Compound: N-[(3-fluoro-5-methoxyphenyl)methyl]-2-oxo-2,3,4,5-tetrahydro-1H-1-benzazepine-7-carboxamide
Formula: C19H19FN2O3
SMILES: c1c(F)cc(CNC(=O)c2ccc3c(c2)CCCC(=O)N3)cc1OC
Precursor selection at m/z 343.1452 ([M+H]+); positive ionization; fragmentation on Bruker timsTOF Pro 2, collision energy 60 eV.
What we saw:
+++, > 30 %: 139.056, 109.046, 83.030 | ++, 5–30 %: 188.071, 160.077, 132.080, 124.033, 117.058, 116.063, 115.055, 105.058, 96.038, 95.030, 91.055 | +, ≤ 5 %: 133.052, 118.066, 104.050, 89.039, 77.039, 75.023
Ion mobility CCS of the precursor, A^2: 190.1
